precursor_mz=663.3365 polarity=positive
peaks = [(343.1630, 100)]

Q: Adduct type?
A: [2M+Na]+
Q: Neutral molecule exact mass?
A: 320.1736
Q: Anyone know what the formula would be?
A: C17H24N2O4
Q: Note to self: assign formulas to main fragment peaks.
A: 343.1630 C17H24N2NaO4+
Q: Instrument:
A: Bruker timsTOF Pro 2
Q: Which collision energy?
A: 40 eV
Q: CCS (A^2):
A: 245.0
